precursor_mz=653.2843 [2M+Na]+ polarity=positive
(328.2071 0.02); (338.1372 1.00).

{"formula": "C18H21NO4", "fragments": "338.1372 C18H21NNaO4+", "instrument": "Bruker timsTOF Pro 2", "collision_energy": "20 eV", "ccs": "247.6"}
